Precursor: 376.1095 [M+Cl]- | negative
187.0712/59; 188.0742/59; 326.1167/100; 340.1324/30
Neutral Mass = 341.1409
Candidate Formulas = C10H24ClN7O2S (+0.1 ppm), C13H25FNO6P (-0.7 ppm), C15H23N3O4S (-2.4 ppm), C21H18F3N (+2.8 ppm), C15H20F5NO2 (-3.9 ppm); 27 CHNOPSFCl formulas within 5 ppm
Formula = C15H23N3O4S
Precursor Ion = C15H23ClN3O4S-
Fragments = 340.1324 C15H22N3O4S-; 326.1167 C14H20N3O4S-
Neutral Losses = ClH (hydrogen chloride) to 340.1324
Class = Benzenoids > Benzene and substituted derivatives > Benzenesulfonamides
Smiles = CCN1CCCC1CNC(=O)c1cc(S(N)(=O)=O)ccc1OC
Name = Levosulpiride
Instrument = Orbitrap ID-X
Collision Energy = NCE 20
